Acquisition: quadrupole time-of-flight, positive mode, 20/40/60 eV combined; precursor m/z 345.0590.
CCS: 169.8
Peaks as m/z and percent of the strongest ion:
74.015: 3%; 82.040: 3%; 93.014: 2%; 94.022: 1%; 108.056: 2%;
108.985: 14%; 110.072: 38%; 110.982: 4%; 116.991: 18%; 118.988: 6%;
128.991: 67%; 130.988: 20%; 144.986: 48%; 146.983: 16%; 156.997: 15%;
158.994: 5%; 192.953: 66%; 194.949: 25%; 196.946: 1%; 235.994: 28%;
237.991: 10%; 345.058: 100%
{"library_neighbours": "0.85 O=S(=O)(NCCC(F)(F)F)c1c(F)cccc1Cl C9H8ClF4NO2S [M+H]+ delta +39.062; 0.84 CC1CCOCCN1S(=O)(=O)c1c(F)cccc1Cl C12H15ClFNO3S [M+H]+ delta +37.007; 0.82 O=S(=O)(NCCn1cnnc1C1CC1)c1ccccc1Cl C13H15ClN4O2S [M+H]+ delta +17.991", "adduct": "[M+H]+", "neutral_mass": "344.0510", "candidate_formulas": "C13H14ClFN4O2S (+2.1 ppm), C11H13FN6O2S2 (-2.4 ppm), C9H14ClFN4O7 (-5.2 ppm), C12H18ClFO6S (+6.0 ppm), C14H9FN6O2S (+7.4 ppm); 126 CHNOPSFCl formulas within 10 ppm", "formula": "C13H14ClFN4O2S", "rdbe": "8", "groups": "sulfonamide; benzene ring; aryl fluoride; aryl chloride", "smiles": "O=S(=O)(NCCn1cnnc1C1CC1)c1c(F)cccc1Cl"}
